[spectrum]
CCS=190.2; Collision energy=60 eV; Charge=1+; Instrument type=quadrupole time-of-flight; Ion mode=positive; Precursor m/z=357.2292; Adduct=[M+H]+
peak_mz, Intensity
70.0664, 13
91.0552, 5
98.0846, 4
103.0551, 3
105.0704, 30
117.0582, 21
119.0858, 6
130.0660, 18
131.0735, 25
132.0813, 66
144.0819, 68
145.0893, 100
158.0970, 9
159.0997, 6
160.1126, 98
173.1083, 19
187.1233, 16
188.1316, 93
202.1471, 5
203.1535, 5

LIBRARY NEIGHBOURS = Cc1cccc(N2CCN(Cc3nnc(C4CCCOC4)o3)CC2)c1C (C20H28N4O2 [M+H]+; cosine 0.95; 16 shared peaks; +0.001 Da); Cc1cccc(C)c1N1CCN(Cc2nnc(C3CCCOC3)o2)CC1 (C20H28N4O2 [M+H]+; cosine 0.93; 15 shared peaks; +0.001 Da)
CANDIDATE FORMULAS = C20H28N4O2 (+2.0 ppm), C12H33ClN8S (-5.1 ppm), C19H32O6 (+5.7 ppm), C15H26F2N8 (-8.2 ppm); 35 CHNOPSFCl formulas within 10 ppm
FORMULA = C20H28N4O2
FRAGMENTS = 188.1316 C12H16N2+, 160.1126 C11H14N+, 145.0893 C10H11N+, 144.0819 C10H10N+, 132.0813 C9H10N+
RDBE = 9
SMILES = Cc1ccc(C)c(N2CCN(Cc3nnc(C4CCCOC4)o3)CC2)c1
